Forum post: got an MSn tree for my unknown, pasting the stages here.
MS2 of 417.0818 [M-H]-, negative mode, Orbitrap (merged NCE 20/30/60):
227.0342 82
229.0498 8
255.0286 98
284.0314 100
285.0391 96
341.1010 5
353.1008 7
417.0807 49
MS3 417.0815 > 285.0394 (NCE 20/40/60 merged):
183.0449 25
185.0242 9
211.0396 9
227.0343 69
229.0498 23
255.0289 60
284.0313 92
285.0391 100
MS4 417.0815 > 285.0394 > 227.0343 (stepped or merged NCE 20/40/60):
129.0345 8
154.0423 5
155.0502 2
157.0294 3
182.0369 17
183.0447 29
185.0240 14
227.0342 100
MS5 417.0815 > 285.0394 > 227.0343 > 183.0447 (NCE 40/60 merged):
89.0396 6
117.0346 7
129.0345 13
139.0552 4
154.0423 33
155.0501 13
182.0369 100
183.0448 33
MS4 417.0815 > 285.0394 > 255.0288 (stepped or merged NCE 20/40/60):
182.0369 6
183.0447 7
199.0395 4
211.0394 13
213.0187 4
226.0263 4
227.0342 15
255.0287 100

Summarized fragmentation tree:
C20H17O10- -(C5H8O4)-> C15H9O6- -(C2H2O2)-> C13H7O4- -(CO2)-> C12H7O2-
C20H17O10- -(C5H8O4)-> C15H9O6- -(CH2O)-> C14H7O5-
Molecular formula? C20H18O10
Compound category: Phenylpropanoids and polyketides > Flavonoids > Flavonoid glycosides
Compound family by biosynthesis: Shikimates and Phenylpropanoids / Flavonoids
Which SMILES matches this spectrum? O=c1c(OC2OC(CO)C(O)C2O)c(-c2ccc(O)cc2)oc2cc(O)cc(O)c12
What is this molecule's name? Juglanin
